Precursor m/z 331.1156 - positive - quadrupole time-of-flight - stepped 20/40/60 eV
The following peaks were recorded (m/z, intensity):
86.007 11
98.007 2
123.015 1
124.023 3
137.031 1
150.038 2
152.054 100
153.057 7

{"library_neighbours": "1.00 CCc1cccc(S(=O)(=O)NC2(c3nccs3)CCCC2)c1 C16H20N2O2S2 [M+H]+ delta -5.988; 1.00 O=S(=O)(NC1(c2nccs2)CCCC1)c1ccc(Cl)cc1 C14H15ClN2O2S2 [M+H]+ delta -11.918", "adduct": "[M+H]+", "neutral_mass": "330.1072", "formula": "C14H22N2O3S2", "precursor_ion": "C14H23N2O3S2+", "smiles": "COCC1(S(=O)(=O)NC2(c3nccs3)CCCC2)CC1C", "name": "rac-(1R,2R)-1-(methoxymethyl)-2-methyl-N-[1-(1,3-thiazol-2-yl)cyclopentyl]cyclopropane-1-sulfonamide"}
